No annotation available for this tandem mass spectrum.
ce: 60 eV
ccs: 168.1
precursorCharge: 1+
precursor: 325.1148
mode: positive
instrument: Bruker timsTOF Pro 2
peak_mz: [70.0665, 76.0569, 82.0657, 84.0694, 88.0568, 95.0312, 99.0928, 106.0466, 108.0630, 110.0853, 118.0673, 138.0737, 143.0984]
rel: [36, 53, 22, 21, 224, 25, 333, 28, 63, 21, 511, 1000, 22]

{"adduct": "[M+H]+", "formula": "C11H18F2N4O3S", "smiles": "c1cnn(C)c1S(=O)(=O)N1CCN(CC(F)(F)CO)CC1", "name": "2,2-difluoro-3-{4-[(1-methyl-1H-pyrazol-5-yl)sulfonyl]piperazin-1-yl}propan-1-ol"}
